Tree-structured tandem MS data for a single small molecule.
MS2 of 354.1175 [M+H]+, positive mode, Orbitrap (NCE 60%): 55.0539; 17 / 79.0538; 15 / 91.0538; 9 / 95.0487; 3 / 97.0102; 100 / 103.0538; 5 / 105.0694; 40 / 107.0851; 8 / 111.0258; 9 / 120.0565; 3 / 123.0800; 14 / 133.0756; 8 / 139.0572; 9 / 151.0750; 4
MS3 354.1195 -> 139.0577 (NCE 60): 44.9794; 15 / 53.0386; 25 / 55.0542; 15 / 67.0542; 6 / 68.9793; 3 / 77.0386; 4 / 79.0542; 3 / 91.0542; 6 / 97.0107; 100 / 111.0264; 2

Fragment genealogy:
C17H24NO3S2+ -(C9H13NO3S)-> C8H11S+
Suggest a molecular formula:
C17H23NO3S2
Q: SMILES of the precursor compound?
c1cc(C(C)(C)CNS(=O)(=O)c2cc(C)c(C)cc2OC)cs1
